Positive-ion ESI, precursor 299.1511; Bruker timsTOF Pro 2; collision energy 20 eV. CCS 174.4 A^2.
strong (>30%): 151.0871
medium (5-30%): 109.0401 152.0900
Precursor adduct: [M+H]+. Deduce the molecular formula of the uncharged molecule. C16H18N4O2. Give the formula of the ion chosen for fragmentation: C16H19N4O2+. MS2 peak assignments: 151.0871 C8H11N2O+, 109.0401 C5H5N2O+. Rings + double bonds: 10. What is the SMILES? Cc1c(C(=O)NCc2nc3ccccc3o2)cnn1C(C)C.
